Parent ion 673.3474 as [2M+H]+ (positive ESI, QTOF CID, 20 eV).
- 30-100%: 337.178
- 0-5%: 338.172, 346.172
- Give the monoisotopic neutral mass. 336.1699
- Which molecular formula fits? C18H20N6O
- Annotate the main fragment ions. 337.178 C18H21N6O+
